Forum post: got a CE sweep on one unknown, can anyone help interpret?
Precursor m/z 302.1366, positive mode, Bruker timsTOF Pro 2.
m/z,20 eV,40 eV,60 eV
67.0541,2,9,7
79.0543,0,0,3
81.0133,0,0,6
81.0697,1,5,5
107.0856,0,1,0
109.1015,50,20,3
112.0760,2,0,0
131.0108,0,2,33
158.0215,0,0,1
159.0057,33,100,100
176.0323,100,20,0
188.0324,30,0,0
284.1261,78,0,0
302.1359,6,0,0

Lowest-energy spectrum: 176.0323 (C7H5F3NO+) on top. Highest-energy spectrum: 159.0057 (C7H2F3O+) on top.
- How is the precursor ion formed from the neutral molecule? [M+H]+
- What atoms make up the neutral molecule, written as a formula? C15H18F3NO2
- Compound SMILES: CC1(CNC(=O)c2c(F)cc(F)cc2F)CCCCC1O
